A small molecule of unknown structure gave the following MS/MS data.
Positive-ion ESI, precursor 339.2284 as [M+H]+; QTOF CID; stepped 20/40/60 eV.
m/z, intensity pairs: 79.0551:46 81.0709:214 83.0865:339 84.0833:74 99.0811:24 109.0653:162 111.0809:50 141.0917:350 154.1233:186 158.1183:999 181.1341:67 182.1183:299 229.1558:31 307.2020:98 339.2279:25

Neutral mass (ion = [M+H]+): 339.2284 - 1.0073 = 338.2211 Da.
23 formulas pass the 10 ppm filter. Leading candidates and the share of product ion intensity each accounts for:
C18H30N2O4 +1.7 ppm, 77%
C12H31N6O3P +4.7 ppm, 61%
C14H26N8O2 +9.6 ppm, 73%
Looks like C18H30N2O4 is the answer: fragments fit, +1.7 ppm, RDBE 5.
Taking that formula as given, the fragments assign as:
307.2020 C17H27N2O3+, loss of methanol (CH4O)
182.1183 C10H16NO2+, loss of C8H15NO2
181.1341 C10H17N2O+, loss of C8H14O3
158.1183 C8H16NO2+, loss of C10H15NO2
154.1233 C9H16NO+, loss of C9H15NO3
141.0917 C8H13O2+, loss of C10H18N2O2
109.0653 C7H9O+, loss of C11H22N2O3
83.0865 C6H11+, loss of C12H20N2O4
81.0709 C6H9+, loss of C12H22N2O4
Match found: C18H30N2O4 / COC(=O)CC1(NC(=O)C(C)NC(=O)C2CCCCC2)CCCC1
